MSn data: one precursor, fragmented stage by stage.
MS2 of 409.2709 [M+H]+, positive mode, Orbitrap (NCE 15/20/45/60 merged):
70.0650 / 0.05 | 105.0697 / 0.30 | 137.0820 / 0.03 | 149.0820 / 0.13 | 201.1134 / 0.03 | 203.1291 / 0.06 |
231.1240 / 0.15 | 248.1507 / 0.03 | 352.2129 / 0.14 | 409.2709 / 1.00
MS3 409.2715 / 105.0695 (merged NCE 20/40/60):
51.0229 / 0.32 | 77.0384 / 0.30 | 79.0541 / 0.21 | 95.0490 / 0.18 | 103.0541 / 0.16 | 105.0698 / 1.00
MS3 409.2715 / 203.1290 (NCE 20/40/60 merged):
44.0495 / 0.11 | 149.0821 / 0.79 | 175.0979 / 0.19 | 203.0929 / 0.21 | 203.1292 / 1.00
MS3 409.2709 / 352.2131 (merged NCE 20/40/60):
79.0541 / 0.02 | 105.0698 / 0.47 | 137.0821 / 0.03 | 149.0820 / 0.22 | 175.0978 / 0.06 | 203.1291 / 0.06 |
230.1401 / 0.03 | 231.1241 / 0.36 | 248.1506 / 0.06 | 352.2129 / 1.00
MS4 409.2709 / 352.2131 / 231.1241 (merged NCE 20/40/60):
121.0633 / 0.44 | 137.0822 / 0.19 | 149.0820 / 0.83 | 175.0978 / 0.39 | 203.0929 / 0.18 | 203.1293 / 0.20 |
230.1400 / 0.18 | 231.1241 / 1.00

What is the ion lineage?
C23H33N6O+, minus C15H24N6O gives C8H9+
C23H33N6O+, minus C12H18N2O gives C11H15N4+
C23H33N6O+, minus C3H7N gives C20H26N5O+, minus C8H11N gives C12H15N4O+
Question: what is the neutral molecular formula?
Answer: C23H32N6O
Question: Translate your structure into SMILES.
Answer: CC(NC(=O)C1CCN(c2cncnc2N2CCN(C)CC2)CC1)c1ccccc1
